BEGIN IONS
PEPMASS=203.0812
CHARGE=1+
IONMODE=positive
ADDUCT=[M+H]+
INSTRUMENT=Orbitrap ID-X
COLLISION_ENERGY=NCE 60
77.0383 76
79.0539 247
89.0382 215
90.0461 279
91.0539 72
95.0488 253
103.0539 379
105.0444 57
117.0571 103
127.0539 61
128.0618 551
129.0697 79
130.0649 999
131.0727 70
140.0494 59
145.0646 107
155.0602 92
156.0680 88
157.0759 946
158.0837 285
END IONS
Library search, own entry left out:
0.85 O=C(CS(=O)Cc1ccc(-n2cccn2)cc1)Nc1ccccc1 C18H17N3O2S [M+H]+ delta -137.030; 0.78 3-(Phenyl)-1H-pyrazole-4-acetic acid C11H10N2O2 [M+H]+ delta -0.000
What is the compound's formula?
C11H10N2O2
Which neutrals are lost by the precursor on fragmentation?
CH2O2 (formic acid (or H2O + CO)) to 157.0759
What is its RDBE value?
8
Which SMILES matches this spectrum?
O=C(O)Cc1ccc(-n2cccn2)cc1
